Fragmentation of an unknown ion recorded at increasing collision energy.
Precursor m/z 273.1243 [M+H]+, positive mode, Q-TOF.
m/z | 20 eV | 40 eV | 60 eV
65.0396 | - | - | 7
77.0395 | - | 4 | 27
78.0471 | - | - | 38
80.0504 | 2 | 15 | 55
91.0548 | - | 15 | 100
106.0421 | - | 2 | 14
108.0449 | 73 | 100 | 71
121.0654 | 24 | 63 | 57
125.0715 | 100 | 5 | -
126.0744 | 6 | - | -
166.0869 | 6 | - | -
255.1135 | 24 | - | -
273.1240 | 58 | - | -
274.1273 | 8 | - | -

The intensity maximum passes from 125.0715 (C6H9N2O+) at low energy to 91.0548 (C7H7+) at high energy.
Question: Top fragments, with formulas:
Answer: 255.1135 C15H15N2O2+, 125.0715 C6H9N2O+, 121.0654 C8H9O+, 108.0449 C6H6NO+, 106.0421 C7H6O+, 91.0548 C7H7+, 80.0504 C5H6N+, 78.0471 C6H6+
Question: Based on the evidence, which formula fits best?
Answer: C15H16N2O3
Question: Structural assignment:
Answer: COc1cccc(CC(=O)NCc2ncccc2O)c1
Question: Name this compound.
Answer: N-[(3-hydroxypyridin-2-yl)methyl]-2-(3-methoxyphenyl)acetamide
